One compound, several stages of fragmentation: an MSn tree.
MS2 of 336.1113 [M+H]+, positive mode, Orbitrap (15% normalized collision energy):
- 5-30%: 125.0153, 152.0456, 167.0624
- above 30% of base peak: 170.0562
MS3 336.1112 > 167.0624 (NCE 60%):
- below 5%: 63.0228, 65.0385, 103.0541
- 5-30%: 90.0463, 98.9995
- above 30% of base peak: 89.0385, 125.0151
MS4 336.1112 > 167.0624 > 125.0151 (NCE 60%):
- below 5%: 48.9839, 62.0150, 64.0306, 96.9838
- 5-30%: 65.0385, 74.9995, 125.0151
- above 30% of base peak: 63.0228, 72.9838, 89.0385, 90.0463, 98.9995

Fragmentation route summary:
C16H19ClN3O3+ -(C6H7N3O3)-> C10H12Cl+ -(C3H6)-> C7H6Cl+
{"formula": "C16H18ClN3O3", "smiles": "CC(C)(Cc1ccccc1Cl)NC(=O)Cn1ccc(C(=O)O)n1"}
